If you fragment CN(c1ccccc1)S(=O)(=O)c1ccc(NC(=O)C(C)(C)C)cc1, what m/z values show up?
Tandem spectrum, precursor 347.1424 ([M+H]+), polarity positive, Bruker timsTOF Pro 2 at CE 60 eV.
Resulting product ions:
strong (>30%): 107.073 [C7H9N+] 106.066 [C7H8N+]
medium (5-30%): 77.039 [C6H5+]
weak (<5%): 79.054 [C6H7+]
Ion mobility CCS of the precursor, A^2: 183.9
